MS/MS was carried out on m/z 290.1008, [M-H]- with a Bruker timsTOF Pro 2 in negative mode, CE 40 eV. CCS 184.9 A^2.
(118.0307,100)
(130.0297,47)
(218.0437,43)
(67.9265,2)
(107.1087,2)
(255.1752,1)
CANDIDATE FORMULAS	C13H16F3NO3 (-0.5 ppm), C8H14FN7O4 (-3.6 ppm), C13H19F2NO2S (-8.2 ppm); 31 CHNOPSFCl formulas within 10 ppm
FORMULA	C13H16F3NO3
SMILES	CCC(O)COc1ccc(C(=O)NCC(F)(F)F)cc1
